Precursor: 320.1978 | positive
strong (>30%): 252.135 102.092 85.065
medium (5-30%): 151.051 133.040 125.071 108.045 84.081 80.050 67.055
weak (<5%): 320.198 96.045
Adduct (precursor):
[M+H]+
How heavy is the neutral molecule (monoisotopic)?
319.1896
What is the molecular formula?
C17H25N3O3
What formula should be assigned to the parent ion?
C17H26N3O3+
Give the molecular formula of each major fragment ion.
252.135 C12H18N3O3+; 151.051 C7H7N2O2+; 125.071 C6H9N2O+; 102.092 C5H12NO+; 85.065 C5H9O+
Structure, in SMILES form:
O=C(NCc1ccnc(OC2CCCC2)c1)NCC1CCCO1
Substance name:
1-{[2-(cyclopentyloxy)pyridin-4-yl]methyl}-3-[(oxolan-2-yl)methyl]urea
Which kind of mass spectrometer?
Bruker timsTOF Pro 2
CE:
20/40/60 eV combined
CCS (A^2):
183.2
